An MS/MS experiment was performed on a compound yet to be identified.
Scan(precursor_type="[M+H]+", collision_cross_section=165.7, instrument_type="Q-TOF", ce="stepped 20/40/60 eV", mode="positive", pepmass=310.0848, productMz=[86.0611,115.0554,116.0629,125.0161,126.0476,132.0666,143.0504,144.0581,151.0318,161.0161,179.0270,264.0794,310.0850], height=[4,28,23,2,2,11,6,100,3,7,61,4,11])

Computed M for [M+H]+: 310.0848 - 1.0073 = 309.0775
Candidates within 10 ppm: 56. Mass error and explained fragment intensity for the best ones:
C15H16ClNO4 +2.4 ppm, 100%
C14H16NO5P +3.0 ppm, 100%
C13H12FN3O5 +4.6 ppm, 100%
Explained-intensity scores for C15H16ClNO4 and C14H16NO5P are indistinguishable; the molecular formula is C15H16ClNO4 (+2.4 ppm, RDBE 8).
Product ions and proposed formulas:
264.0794 C14H15ClNO2+, loss of formic acid (or H2O + CO) (CH2O2)
179.0270 C10H8ClO+, loss of C5H9NO3
161.0161 C10H6Cl+, loss of C5H11NO4
151.0318 C9H8Cl+, loss of C6H9NO4
143.0504 C10H7O+, loss of C5H10ClNO3
132.0666 C5H10NO3+, loss of C10H7ClO
116.0629 C9H8+, loss of C6H9ClNO4
115.0554 C9H7+, loss of C6H10ClNO4
86.0611 C4H8NO+, loss of C11H9ClO3
Portions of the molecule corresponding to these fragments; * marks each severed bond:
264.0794 *C1CN(C(=O)C2CC2c2ccccc2Cl)CCO1
179.0270 *C(=O)C1CC1c1ccccc1Cl
151.0318 *C1CC1c1ccccc1Cl
143.0504 *C(=O)C1CC1c1ccccc1*
Verdict: 4-[2-(2-chlorophenyl)cyclopropanecarbonyl]morpholine-2-carboxylic acid, formula C15H16ClNO4, SMILES O=C(O)C1CN(C(=O)C2CC2c2ccccc2Cl)CCO1.
